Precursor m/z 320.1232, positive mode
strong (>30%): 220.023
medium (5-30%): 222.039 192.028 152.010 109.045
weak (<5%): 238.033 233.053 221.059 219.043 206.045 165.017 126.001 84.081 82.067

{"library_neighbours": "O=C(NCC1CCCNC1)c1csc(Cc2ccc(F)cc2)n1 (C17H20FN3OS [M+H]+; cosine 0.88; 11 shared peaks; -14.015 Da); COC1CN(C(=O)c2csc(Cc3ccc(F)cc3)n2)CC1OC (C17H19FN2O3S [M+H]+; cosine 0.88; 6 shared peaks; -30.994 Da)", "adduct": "[M+H]+", "formula": "C16H18FN3OS", "smiles": "NCC1CCN(C(=O)c2csc(Cc3ccccc3F)n2)C1", "instrument": "Bruker timsTOF Pro 2", "collision_energy": "40 eV", "ccs": "168.4"}
